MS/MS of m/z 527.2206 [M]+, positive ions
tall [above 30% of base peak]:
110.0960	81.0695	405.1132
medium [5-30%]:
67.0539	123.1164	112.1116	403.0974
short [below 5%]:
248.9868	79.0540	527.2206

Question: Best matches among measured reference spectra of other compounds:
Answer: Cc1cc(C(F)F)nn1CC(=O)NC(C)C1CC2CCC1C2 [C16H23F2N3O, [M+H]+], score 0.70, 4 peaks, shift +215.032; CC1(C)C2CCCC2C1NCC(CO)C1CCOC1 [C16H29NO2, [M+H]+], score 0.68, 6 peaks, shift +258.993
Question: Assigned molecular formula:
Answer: C30H37Cl2N2O2+
Question: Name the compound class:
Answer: Benzopyrans / 1-benzopyrans
Question: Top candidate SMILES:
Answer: c1cc(Cl)cc2c1Oc1ccc(Cl)cc1C2C(=O)NC1CC[N+](CC)(CC2=CCCCCCC2)CC1
Question: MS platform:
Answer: Orbitrap ID-X
Question: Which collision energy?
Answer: 30% (normalized)
